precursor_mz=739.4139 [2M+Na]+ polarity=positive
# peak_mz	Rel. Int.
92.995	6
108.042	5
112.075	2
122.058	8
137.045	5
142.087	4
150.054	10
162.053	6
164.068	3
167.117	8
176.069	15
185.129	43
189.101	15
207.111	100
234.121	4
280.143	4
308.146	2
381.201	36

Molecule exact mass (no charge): 358.2117
Anyone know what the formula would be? C18H26N6O2
Structure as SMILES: CNC(=O)CC1(O)CCCN(Cc2nnnn2-c2c(C)cccc2C)C1
Which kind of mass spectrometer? Bruker timsTOF Pro 2
Energy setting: 60 eV
CCS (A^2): 270.7
